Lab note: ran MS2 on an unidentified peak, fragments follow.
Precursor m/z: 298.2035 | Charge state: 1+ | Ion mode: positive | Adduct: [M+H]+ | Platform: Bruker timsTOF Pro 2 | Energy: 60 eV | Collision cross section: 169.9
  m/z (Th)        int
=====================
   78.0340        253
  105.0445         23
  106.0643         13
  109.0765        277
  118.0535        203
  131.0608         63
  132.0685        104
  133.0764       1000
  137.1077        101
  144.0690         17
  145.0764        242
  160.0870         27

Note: [M+H]+ assumed; M = 298.2035 - 1.0073 = 297.1962 Da.
There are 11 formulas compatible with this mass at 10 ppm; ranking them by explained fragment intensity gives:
C17H23N5 +3.0 ppm, 90%
C14H24FN5O -0.9 ppm, 76%
C14H27N5S -8.4 ppm, 75%
C16H28ClN3 -3.2 ppm, 27%
C16H27NO4 +7.5 ppm, 11%
Final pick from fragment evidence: C17H23N5, at +3.0 ppm, RDBE 9.
Working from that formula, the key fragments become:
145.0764 C9H9N2+, loss of C8H15N3
137.1077 C8H13N2+, loss of C9H11N3
133.0764 C8H9N2+, loss of C9H15N3
132.0685 C8H8N2+, loss of C9H16N3
131.0608 C8H7N2+, loss of C9H17N3
118.0535 C7H6N2+, loss of C10H18N3
109.0765 C6H9N2+, loss of C11H15N3
78.0340 C5H4N+, loss of C12H20N4
Rough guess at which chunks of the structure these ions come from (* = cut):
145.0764 *Cc1c(C)nc2ccccn12
137.1077 *Cc1c(C)nn(CC)c1C
133.0764 *c1c(C)nc2ccccn12
132.0685 *c1c(C)nc2ccccn12
Identified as CCn1nc(C)c(CNCc2c(C)nc3ccccn23)c1C (molecular formula C17H23N5).
